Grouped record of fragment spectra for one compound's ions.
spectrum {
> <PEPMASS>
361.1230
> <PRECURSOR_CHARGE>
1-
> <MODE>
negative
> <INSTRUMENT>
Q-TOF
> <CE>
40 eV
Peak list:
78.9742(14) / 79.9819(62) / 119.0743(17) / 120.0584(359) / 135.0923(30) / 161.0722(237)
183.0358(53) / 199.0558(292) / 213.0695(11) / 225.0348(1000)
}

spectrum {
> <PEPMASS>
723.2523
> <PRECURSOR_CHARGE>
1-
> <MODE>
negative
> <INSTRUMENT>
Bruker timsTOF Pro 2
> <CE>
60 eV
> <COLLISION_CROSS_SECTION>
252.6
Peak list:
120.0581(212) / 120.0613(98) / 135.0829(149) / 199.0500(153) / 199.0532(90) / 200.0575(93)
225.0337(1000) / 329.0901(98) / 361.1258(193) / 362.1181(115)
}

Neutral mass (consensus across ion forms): 362.1303 from 361.1230 as [M-H]-; 362.1298 from 723.2523 as [2M-H]-
Question: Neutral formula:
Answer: C18H22N2O4S
Question: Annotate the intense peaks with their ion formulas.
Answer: from the [2M-H]- precursor, 225.0337 C9H9N2O3S-; 199.0532 C8H11N2O2S-; 135.0829 C9H11O-
Question: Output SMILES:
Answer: COc1ccc(C)cc1CC(=O)Nc1cc(S(N)(=O)=O)cc(C)c1C
